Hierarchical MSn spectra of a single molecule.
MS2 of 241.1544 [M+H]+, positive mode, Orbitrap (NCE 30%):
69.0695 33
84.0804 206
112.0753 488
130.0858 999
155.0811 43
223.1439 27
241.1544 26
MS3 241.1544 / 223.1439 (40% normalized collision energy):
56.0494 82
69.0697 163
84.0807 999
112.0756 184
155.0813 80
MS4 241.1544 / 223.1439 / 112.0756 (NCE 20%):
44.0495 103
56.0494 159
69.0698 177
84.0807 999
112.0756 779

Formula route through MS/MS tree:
C12H21N2O3+, minus H2O gives C12H19N2O2+, minus C6H9NO gives C6H10NO+
FORMULA	C12H20N2O3
SMILES	O=C(O)C1CCCN(C(=O)NC2CCCC2)C1
